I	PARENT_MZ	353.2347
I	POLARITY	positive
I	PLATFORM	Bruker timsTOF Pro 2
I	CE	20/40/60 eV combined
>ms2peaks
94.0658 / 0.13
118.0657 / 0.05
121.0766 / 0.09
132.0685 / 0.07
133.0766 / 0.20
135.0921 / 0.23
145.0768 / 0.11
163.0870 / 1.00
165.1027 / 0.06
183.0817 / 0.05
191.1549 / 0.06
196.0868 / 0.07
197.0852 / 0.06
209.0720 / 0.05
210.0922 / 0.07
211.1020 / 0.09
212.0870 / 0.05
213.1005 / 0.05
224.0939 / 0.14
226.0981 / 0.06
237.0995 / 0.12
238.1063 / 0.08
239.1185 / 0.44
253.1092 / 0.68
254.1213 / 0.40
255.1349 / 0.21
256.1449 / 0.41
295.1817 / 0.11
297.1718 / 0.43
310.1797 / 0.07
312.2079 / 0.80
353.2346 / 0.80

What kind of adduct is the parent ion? [M+H]+. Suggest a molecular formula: C21H28N4O. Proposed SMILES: Cc1ncc(C(=O)N2CCN(C(C)(C)C)c3ccccc32)c(C(C)C)n1.
